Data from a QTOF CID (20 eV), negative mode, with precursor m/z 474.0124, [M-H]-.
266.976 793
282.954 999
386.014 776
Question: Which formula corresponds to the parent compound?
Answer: C20H18BrN3O4S
Question: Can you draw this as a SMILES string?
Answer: CCn1c(SC(C)C(=O)Nc2ccc3c(c2)OCO3)nc2ccc(Br)cc2c1=O
